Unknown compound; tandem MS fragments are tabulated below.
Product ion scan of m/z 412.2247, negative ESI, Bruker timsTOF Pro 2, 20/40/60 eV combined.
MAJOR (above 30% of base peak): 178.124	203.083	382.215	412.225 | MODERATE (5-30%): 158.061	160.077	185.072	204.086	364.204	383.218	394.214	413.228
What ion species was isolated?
[M-H]-
What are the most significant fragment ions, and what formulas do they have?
382.215 C22H28N3O3-; 203.083 C11H11N2O2-; 178.124 C11H16NO-
Determine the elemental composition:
C23H31N3O4
Annotation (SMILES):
NC(=O)C(CO)NC(=O)C(Cc1ccccc1)NC(=O)C12CC3CC(CC(C3)C1)C2
Putative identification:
2-[(adamantan-1-yl)formamido]-N-[(1S)-1-carbamoyl-2-hydroxyethyl]-3-phenylpropanamide
